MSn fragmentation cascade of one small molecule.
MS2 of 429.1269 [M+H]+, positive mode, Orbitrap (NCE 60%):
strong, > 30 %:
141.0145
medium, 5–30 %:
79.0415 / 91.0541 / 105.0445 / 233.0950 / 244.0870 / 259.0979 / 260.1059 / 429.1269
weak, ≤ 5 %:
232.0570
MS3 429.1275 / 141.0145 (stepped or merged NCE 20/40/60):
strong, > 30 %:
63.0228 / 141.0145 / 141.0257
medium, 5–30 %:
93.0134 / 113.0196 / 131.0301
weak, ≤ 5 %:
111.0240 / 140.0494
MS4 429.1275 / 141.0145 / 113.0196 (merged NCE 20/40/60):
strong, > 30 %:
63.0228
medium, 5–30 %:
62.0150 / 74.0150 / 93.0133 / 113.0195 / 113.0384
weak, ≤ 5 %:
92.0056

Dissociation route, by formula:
C23H15F2N6O+, minus C16H12N6 gives C7H3F2O+, minus CO gives C6H3F2+
1. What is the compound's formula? C23H14F2N6O
2. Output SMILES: O=C(Nc1cccc(-c2ccc3nnc(-c4ccncc4)n3n2)c1)c1c(F)cccc1F
